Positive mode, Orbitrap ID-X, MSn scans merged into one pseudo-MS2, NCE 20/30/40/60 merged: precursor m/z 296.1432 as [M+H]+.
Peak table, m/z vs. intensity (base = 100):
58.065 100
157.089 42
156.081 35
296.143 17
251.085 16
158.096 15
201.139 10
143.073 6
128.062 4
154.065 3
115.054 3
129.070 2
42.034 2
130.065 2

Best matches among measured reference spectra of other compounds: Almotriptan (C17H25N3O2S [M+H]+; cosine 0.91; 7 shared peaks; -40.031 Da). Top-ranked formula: C14H21N3O2S. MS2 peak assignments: 251.085 C12H15N2O2S+; 201.139 C13H17N2+; 158.096 C11H12N+; 157.089 C11H11N+; 156.081 C11H10N+; 143.073 C10H9N+; 128.062 C10H8+; 58.065 C3H8N+. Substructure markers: 58.065 = dimethyliminium. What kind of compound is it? Indoles and derivatives / Tryptamines and derivatives. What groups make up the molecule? tertiary amine; sulfonamide; benzene ring; indole. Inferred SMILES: CNS(=O)(=O)Cc1ccc2[nH]cc(CCN(C)C)c2c1. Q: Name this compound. sumatriptan.
